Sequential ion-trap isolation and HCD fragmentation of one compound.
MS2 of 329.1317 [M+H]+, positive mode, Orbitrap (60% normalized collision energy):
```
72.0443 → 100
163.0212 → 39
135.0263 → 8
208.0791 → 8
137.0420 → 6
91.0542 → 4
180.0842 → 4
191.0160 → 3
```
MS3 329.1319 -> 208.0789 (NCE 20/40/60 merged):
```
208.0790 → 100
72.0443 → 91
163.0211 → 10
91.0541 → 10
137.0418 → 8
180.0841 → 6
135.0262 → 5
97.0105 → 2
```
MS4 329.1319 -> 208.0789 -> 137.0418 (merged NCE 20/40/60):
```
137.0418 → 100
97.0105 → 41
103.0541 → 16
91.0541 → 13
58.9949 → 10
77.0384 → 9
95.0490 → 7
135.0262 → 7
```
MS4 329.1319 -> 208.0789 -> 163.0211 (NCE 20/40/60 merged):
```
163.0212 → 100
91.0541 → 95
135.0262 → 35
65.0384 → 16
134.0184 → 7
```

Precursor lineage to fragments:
C18H21N2O2S+ -(C7H7NO)-> C11H14NOS+ -(C3H5NO)-> C8H9S+
C18H21N2O2S+ -(C7H7NO)-> C11H14NOS+ -(C2H7N)-> C9H7OS+
Formula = C18H20N2O2S
Smiles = CN(C)C(=O)c1cc2c(s1)CCC(C(=O)Nc1ccccc1)C2
Name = N2,N2-DIMETHYL-N5-PHENYL-4,5,6,7-TETRAHYDRO-1-BENZOTHIOPHENE-2,5-DICARBOXAMIDE
